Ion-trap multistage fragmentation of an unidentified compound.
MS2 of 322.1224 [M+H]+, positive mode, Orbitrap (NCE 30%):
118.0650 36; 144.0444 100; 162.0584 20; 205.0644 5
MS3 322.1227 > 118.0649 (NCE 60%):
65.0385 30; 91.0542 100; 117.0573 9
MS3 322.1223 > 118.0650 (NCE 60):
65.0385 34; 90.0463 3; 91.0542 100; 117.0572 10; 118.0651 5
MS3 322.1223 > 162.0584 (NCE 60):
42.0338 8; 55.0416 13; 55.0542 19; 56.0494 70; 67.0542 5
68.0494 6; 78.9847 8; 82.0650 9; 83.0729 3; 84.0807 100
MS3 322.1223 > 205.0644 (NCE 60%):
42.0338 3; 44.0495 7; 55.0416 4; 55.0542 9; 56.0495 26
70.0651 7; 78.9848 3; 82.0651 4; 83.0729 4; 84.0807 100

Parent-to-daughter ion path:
C15H20N3O3S+ -(C7H12N2O3S)-> C8H8N+
C15H20N3O3S+ -(C7H12N2O3S)-> C8H8N+
C15H20N3O3S+ -(C9H8N2O)-> C6H12NO2S+
C15H20N3O3S+ -(C8H7N)-> C7H13N2O3S+
Formula	C15H19N3O3S
Smiles	CS(=O)(=O)N1CCCC(NC(=O)c2cc3ccccc3[nH]2)C1
